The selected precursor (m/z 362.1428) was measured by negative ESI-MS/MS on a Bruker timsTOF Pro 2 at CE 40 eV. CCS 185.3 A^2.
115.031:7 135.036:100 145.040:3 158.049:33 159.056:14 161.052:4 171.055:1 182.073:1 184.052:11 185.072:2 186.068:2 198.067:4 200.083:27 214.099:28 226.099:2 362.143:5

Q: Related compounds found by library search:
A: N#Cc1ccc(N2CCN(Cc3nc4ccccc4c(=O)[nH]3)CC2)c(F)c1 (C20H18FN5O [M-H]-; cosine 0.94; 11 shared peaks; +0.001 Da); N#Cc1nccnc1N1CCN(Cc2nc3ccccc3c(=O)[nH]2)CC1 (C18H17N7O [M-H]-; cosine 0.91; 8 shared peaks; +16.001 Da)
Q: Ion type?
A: [M-H]-
Q: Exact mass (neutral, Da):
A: 363.1495
Q: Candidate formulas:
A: C20H18FN5O (+1.5 ppm), C20H26FNS2 (+2.8 ppm), C12H22F5N5S (-4.2 ppm), C10H26ClN5O7 (-5.5 ppm), C22H21NO4 (+8.3 ppm); 70 CHNOPSFCl formulas within 10 ppm
Q: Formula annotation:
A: C20H18FN5O
Q: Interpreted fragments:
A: 214.099 C12H12N3O-; 200.083 C11H10N3O-; 184.052 C10H6N3O-; 159.056 C9H7N2O-; 135.036 C7H4FN2-
Q: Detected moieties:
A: tertiary amine, aniline nitrogen, nitrile, benzene ring, piperazine, pyrimidine, aryl fluoride
Q: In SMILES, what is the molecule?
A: N#Cc1c(F)cccc1N1CCN(Cc2nc3ccccc3c(=O)[nH]2)CC1
